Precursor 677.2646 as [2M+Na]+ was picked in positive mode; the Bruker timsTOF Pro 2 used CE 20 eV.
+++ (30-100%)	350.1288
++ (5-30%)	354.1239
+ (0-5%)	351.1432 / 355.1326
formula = C18H18FN3O2
precursor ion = C36H36F2N6NaO4+
